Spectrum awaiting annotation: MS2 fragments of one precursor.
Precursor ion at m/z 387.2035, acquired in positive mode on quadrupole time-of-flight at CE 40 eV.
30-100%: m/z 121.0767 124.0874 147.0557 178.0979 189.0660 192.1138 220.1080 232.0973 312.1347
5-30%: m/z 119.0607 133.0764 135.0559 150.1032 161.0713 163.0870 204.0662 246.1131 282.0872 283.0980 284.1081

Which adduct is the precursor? [M+H]+. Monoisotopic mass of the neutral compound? 386.1954. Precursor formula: C20H27N4O4+. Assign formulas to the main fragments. 232.0973 C13H14NO3+; 220.1080 C11H14N3O2+; 178.0979 C9H12N3O+. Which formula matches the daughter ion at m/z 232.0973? C13H14NO3+. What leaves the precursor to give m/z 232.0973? C7H13N3O. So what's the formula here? C20H26N4O4. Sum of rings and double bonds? 10. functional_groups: amide; lactam; methoxy; benzene ring; pyrazole. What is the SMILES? CCOc1ccc(NC(=O)C2CCC(=O)N(C)C2c2cnn(C)c2)cc1OC.
